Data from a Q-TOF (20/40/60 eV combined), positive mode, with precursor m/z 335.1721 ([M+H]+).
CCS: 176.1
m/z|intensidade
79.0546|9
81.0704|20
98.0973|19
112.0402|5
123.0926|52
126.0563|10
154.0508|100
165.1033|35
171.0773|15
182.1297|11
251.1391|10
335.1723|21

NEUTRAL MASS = 334.1641
PRECURSOR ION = C16H23N4O4+
FRAGMENTS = 182.1297 C9H16N3O+; 171.0773 C7H11N2O3+; 165.1033 C9H13N2O+; 154.0508 C7H8NO3+; 126.0563 C6H8NO2+; 123.0926 C7H11N2+; 98.0973 C6H12N+; 81.0704 C6H9+
FORMULA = C16H22N4O4
RDBE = 8
GROUPS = amide; imide
SMILES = Cc1nc(C2(NC(=O)CCN3C(=O)CCC3=O)CCCCC2)no1
